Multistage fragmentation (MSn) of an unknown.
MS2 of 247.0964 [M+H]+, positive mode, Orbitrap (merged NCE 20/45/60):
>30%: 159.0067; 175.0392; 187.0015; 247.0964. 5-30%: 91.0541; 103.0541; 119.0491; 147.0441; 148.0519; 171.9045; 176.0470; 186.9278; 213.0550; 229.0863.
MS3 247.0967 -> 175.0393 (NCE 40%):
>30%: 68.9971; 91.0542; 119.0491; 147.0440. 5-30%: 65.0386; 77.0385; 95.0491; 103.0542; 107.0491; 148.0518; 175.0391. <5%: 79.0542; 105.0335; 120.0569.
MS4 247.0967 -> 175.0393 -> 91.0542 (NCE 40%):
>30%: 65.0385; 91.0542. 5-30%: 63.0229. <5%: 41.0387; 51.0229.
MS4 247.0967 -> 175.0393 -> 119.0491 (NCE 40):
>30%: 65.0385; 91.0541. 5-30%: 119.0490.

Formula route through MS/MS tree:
C14H15O4+ -(C4H8O)-> C10H7O3+ -(C2O2)-> C8H7O+
Q: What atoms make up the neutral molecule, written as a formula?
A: C14H14O4
Q: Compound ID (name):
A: Marmesin
Q: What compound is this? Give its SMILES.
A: CC(C)(O)C1Cc2cc3ccc(=O)oc3cc2O1
Q: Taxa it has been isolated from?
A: Angelica gigas, Angelica decursiva and others
